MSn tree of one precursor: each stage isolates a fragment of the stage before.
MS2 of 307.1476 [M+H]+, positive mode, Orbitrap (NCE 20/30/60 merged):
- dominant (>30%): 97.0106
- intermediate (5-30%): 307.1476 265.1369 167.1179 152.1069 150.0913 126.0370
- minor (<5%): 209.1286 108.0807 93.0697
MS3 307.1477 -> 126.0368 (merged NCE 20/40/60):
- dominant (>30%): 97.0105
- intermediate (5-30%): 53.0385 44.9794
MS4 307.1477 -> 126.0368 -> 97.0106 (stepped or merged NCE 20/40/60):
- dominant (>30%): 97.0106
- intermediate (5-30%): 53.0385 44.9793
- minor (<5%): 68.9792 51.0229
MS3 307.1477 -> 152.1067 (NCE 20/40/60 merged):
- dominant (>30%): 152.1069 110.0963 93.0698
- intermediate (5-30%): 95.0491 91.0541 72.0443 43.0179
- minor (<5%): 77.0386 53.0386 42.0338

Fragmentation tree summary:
C16H23N2O2S+ -(C10H15NO2)-> C6H8NS+ -(CH3N)-> C5H5S+
C16H23N2O2S+ -(C7H9NOS)-> C9H14NO+
1. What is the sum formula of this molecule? C16H22N2O2S
2. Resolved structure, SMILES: CC(=O)N1CCC2(CC1)CC2N(Cc1ccsc1)C(C)=O
